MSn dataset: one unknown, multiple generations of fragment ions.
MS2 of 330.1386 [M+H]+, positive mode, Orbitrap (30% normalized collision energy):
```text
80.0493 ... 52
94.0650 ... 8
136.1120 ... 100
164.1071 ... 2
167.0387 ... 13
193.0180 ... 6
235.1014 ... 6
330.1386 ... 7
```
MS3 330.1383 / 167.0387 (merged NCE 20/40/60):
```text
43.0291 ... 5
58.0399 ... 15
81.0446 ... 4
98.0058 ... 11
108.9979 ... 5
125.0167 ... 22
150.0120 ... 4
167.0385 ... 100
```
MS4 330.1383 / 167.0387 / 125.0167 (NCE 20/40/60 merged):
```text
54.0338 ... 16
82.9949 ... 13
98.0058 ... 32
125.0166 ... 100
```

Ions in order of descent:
C16H20N5OS+, minus C10H13NO gives C6H7N4S+, minus CH2N2 gives C5H5N2S+
Suggest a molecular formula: C16H19N5OS. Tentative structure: CC(C)CC(C(=O)Nc1n[nH]c(-c2cccs2)n1)n1cccc1.
